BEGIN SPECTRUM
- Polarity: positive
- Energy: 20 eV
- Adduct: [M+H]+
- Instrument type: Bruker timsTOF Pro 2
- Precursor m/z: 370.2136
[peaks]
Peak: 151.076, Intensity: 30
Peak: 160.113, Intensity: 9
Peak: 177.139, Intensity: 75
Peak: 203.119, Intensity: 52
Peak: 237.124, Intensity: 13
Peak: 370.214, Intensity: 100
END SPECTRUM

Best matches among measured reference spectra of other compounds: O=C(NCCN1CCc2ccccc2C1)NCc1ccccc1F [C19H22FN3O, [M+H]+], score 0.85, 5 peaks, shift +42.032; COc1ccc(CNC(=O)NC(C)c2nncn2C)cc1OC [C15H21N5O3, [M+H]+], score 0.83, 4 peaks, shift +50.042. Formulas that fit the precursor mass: C20H32ClNO3 (-2.0 ppm), C21H27N3O3 (+2.9 ppm), C19H24FN7 (-3.8 ppm); 44 CHNOPSFCl formulas within 10 ppm. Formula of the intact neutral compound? C21H27N3O3. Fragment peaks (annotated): 203.119 C12H15N2O+; 177.139 C11H17N2+; 151.076 C9H11O2+. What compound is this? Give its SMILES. COc1ccc(CNC(=O)NCCN2CCc3ccccc3C2)cc1OC.
